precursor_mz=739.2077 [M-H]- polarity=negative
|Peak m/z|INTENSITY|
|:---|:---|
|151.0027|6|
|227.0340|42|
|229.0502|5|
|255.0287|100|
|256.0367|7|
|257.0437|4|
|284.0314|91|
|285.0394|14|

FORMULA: C33H40O19
FRAGMENTS: 285.0394 C15H9O6-, 284.0314 C15H8O6-, 256.0367 C14H8O5-, 255.0287 C14H7O5-, 151.0027 C7H3O4-
CLASS: Phenylpropanoids and polyketides > Flavonoids > Flavonoid glycosides
NAME: Clitorin
SMILES: CC1OC(OCC2OC(Oc3c(-c4ccc(O)cc4)oc4cc(O)cc(O)c4c3=O)C(OC3OC(C)C(O)C(O)C3O)C(O)C2O)C(O)C(O)C1O
INSTRUMENT: Orbitrap ID-X
COLLISION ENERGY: NCE 60
